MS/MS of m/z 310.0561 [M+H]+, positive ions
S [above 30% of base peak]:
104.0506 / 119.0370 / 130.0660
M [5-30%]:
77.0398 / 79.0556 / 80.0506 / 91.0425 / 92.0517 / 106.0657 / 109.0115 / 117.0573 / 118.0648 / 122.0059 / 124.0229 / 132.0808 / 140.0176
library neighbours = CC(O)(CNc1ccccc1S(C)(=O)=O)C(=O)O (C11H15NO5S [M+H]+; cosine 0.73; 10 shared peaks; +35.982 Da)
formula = C11H13F2NO5S
fragments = 132.0808 C9H10N+, 122.0059 C6H4NS+, 118.0648 C8H8N+
smiles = OC(=O)C(C)(O)CNc1ccccc1S(=O)(=O)C(F)F
instrument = Bruker timsTOF Pro 2
collision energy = 60 eV
ccs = 158.8
